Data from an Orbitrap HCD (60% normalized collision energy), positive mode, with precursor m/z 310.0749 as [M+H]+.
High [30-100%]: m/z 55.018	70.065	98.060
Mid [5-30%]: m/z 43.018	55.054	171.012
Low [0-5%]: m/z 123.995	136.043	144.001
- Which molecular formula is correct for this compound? C14H13ClFN3O2
- Which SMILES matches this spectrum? O=C1CCCC(Cc2nc(-c3ccc(Cl)cc3F)no2)N1
